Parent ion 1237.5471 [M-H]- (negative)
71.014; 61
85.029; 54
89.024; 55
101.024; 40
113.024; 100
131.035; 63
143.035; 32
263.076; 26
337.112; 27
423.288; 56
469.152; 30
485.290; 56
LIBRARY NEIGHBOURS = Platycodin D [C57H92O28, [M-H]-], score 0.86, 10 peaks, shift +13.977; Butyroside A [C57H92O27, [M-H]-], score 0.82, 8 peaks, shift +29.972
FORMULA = C57H90O29
PRECURSOR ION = C57H89O29-
FRAGMENTS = 131.035 C5H7O4-; 113.024 C5H5O3-; 71.014 C3H3O2-
NP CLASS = Terpenoids; Triterpenoids; Oleanane triterpenoids
NAME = Platyconic acid A
SMILES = CC1OC(OC2C(OC(=O)C34CCC(C)(C)CC3C3=CCC5C6(C)CC(O)C(OC7OC(CO)C(O)C(O)C7O)C(CO)(C(=O)O)C6CCC5(C)C3(C)CC4O)OCC(O)C2O)C(O)C(O)C1OC1OCC(O)C(OC2OCC(O)(CO)C2O)C1O
MAIN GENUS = Platycodon
INSTRUMENT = Orbitrap ID-X
COLLISION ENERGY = 45% (normalized)
